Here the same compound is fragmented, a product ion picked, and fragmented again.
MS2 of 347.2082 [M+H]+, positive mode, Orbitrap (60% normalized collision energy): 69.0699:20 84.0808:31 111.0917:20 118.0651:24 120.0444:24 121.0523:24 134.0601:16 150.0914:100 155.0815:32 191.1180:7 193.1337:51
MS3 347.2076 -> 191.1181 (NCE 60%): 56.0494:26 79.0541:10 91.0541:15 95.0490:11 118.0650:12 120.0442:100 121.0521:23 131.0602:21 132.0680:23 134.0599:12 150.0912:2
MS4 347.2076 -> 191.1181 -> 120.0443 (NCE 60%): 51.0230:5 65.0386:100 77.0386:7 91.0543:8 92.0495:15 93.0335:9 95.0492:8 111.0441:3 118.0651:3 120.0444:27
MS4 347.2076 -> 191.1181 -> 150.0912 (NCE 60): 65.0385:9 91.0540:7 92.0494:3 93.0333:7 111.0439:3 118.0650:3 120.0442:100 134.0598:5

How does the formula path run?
C18H27N4O3+ -(C7H12N2O2)-> C11H15N2O+ -(C4H9N)-> C7H6NO+
C18H27N4O3+ -(C7H12N2O2)-> C11H15N2O+ -(C2H3N)-> C9H12NO+
{"formula": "C18H26N4O3", "smiles": "O=C1NCCCCC1NC(=O)N1CCN(c2ccccc2OC)CC1"}
